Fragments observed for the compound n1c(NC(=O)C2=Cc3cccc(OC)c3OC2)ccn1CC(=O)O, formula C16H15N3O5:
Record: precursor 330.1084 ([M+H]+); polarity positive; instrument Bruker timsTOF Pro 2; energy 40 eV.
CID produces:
strong (>30%): 189.055 [C11H9O3+] 161.060 [C10H9O2+] 122.035 [C5H4N3O+] 157.029 [C10H5O2+]
medium (5-30%): 129.034 [C9H5O+] 146.037 [C7H4N3O+] 276.099 252.077 [C14H10N3O2+] 103.055 [C8H7+] 115.055 [C9H7+] 152.046 [C6H6N3O2+] 131.050 [C9H7O+] 168.041 [C6H6N3O3+] 174.032 [C8H4N3O2+] 118.042 [C6H4N3+] 96.056 [C4H6N3+] 223.051 [C13H7N2O2+] 261.075
Collision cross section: 183.7
